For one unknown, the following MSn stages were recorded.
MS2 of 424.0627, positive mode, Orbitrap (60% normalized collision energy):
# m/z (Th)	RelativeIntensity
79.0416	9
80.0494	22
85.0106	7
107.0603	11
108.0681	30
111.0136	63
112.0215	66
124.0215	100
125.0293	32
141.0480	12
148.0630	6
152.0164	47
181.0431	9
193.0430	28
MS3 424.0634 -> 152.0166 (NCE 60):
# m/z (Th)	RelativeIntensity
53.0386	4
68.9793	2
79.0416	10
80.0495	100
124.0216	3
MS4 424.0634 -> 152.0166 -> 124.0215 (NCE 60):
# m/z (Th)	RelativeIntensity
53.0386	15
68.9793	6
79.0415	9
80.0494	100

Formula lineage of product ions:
C17H18N3O6S2+ -(C10H12N2O5S)-> C7H6NOS+ -(CO)-> C6H6NS+
Adduct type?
[M+H]+
MolecularFormula:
C17H17N3O6S2
Which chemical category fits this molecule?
Carboxylic acids and derivatives / Amino acids, peptides, and analogues
Structure, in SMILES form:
CC(=O)OCC1=C(C(=O)O)N2C(=O)C(NC(=O)CSc3ccncc3)C2SC1
Identified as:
cephapirin
